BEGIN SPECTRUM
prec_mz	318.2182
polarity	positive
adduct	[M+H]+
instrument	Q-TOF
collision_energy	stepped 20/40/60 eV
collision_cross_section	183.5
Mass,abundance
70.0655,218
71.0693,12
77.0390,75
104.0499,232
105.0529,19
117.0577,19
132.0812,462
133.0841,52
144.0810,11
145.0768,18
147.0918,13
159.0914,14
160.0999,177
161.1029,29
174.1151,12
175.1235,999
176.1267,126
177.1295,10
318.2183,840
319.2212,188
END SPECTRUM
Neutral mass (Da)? 317.2103. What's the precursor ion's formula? C18H28N3O2+. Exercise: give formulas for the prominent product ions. 175.1235 C11H15N2+; 160.0999 C10H12N2+; 132.0812 C9H10N+; 104.0499 C7H6N+; 70.0655 C4H8N+. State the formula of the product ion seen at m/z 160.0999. C10H12N2+. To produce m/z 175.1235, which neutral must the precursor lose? C7H13NO2. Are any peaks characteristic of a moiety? 77.0390 = phenyl. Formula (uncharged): C18H27N3O2. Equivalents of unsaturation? 7. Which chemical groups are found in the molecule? amide; tertiary amine; aniline nitrogen; benzene ring; piperazine. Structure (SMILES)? O=C(CCN1CCN(c2ccccc2)CC1)NCC1CCOC1. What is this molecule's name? N-[(oxolan-3-yl)methyl]-3-(4-phenylpiperazin-1-yl)propanamide.
